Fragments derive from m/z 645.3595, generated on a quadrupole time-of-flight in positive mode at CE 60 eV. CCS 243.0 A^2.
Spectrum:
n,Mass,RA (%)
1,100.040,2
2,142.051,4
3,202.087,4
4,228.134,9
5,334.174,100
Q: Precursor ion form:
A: [2M+Na]+
Q: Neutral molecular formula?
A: C15H25N3O4
Q: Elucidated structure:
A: CC(C)(C)C(=O)N1CCN(C(=O)CCN2CCOC2=O)CC1
